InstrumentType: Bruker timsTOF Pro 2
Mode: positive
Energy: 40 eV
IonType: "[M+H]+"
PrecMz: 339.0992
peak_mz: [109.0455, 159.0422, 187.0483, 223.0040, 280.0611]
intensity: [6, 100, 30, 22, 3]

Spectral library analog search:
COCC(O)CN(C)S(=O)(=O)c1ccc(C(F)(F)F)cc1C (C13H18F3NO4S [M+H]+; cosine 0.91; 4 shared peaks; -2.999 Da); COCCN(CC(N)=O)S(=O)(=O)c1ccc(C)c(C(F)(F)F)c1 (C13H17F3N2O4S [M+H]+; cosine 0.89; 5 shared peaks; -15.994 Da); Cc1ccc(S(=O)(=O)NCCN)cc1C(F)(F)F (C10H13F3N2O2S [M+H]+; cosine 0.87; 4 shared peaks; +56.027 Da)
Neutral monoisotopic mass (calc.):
338.0912
What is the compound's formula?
C13H17F3N2O3S
What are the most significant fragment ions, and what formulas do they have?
223.0040 C8H6F3O2S+, 159.0422 C8H6F3+
2D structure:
CCN(CC(=O)NC)S(=O)(=O)c1ccc(C)c(C(F)(F)F)c1
